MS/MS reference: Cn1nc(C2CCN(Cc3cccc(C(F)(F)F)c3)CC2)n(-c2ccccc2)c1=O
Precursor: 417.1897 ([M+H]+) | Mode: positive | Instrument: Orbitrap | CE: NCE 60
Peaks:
**ABUNDANT (above 30% of base peak)** 159.0416 [C8H6F3+]
**LESS ABUNDANT (5-30%)** 202.0978 [C11H12N3O+]; 240.0998 [C13H13F3N+]
**LOW ABUNDANCE (below 5%)** 56.0492 [C3H6N+]; 82.0648 [C5H8N+]; 109.0446 [C7H6F+]; 147.0914; 188.0819 [C10H10N3O+]
